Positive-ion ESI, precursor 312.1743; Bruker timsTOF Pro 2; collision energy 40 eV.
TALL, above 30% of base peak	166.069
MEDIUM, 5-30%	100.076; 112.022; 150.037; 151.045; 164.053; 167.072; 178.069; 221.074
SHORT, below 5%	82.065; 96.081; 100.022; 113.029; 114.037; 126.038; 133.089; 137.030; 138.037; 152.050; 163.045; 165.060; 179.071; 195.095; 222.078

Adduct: [M+H]+
Formula: C15H25N3O2S
Fragments: 178.069 C10H12NS+, 166.069 C9H12NS+, 112.022 C5H6NS+
Smiles: Cc1csc(CC2(O)CCN(C(=O)N(C)C(C)C)CC2)n1
